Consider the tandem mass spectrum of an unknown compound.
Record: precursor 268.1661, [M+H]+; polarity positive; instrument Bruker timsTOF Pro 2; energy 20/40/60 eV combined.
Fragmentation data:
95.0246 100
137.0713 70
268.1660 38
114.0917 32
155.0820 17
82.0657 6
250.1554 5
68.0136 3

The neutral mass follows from [M+H]+ as 268.1661 - 1.0073 = 267.1588 Da.
Candidate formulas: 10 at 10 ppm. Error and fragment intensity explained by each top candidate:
C13H21N3O3 +2.0 ppm, 100%
C10H22FN3O4 -2.3 ppm, 14%
C11H26NO4P -4.2 ppm, 14%
C8H22ClN7O +5.2 ppm, 16%
C7H22N7O2P +5.9 ppm, 59%
Fragments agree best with C13H21N3O3, which has 5 rings plus double bonds and a +2.0 ppm error.
What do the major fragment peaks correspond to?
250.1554 C13H20N3O2+, loss of water (H2O)
137.0713 C7H9N2O+, loss of C6H13NO2
114.0917 C6H12NO+, loss of C7H10N2O2
95.0246 C4H3N2O+, loss of C9H19NO2
82.0657 C5H8N+, loss of C8H14N2O3
68.0136 C3H2NO+, loss of C10H20N2O2
The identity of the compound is COC1CC(CO)N(C(=O)c2cn(C(C)C)cn2)C1, formula C13H21N3O3.
